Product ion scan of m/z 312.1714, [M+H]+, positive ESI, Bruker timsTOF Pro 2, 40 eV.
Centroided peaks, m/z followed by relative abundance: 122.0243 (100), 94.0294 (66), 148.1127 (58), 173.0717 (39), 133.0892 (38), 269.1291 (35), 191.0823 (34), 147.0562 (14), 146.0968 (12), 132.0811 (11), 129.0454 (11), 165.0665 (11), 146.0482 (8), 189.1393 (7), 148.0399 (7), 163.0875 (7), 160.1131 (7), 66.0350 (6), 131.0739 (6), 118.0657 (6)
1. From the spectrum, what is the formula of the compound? C18H21N3O2
2. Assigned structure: Cc1cccc(N2CCN(C(=O)c3cc[nH]c(=O)c3)CC2)c1C
3. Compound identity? 4-[4-(2,3-dimethylphenyl)piperazine-1-carbonyl]-1,2-dihydropyridin-2-one
